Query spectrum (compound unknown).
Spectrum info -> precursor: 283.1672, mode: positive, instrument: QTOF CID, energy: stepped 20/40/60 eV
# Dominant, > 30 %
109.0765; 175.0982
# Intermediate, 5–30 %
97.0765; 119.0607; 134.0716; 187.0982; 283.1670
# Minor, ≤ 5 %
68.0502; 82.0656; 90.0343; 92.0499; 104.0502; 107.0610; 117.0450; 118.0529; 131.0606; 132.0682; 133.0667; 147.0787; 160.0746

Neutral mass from [M+H]+: 283.1672 - 1.0073 = 282.1599 Da.
Formula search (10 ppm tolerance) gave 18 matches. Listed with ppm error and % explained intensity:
C12H19FN6O -1.8 ppm, 85%
C15H18N6 +2.2 ppm, 97%
C14H23ClN4 -4.3 ppm, 44%
C12H22N6S -9.7 ppm, 86%
Selected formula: C15H18N6 (error +2.2 ppm, RDBE 10).
Identify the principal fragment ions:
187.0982 C10H11N4+, loss of C5H8N2
175.0982 C9H11N4+, loss of C6H8N2
109.0765 C6H9N2+, loss of C9H10N4
97.0765 C5H9N2+, loss of C10H10N4
92.0499 C6H6N+, loss of C9H13N5
Interpreted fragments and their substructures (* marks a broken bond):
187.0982 *CNc1cccc(-c2ncn(C)n2)c1
175.0982 *Nc1cccc(-c2ncn(C)n2)c1
109.0765 *Cc1c(C)n[nH]c1C
97.0765 *c1c(C)n[nH]c1C
The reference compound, Cc1n[nH]c(C)c1CNc1cccc(-c2ncn(C)n2)c1, has the formula C15H18N6.
